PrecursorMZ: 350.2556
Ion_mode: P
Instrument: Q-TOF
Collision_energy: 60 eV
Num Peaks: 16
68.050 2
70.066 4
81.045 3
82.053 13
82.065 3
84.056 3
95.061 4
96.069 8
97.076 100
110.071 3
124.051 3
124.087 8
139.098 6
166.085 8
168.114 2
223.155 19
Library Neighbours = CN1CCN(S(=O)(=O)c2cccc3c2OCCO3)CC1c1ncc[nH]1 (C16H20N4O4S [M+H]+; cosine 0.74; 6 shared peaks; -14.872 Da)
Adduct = [M+H]+
Formula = C18H31N5O2
Precursor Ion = C18H32N5O2+
Rdbe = 6
Smiles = C(C(=O)N1CCCCC1C)N1CCN(c2noc(C(C)(C)C)n2)CC1
